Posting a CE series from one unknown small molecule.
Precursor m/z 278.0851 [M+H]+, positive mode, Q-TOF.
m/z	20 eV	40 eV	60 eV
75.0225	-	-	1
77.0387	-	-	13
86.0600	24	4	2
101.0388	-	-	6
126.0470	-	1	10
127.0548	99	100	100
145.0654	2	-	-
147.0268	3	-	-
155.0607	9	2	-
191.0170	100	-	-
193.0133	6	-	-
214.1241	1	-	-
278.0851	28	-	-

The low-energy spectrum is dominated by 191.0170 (C10H7O2S+), the high-energy spectrum by 127.0548 (C10H7+).
Can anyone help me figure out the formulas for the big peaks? 191.0170 C10H7O2S+, 127.0548 C10H7+, 126.0470 C10H6+, 86.0600 C4H8NO+, 77.0387 C6H5+
What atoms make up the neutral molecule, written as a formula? C14H15NO3S
2D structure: O=S(=O)(c1ccc2ccccc2c1)N1CCOCC1
